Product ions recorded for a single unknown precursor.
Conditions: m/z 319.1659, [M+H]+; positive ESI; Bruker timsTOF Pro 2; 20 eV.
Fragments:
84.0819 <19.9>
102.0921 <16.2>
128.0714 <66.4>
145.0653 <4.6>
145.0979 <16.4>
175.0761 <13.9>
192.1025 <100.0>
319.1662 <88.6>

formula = C17H22N2O4
smiles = O=C(NCC1(c2ccc3c(c2)OCO3)CC1)N1CCCC(O)C1
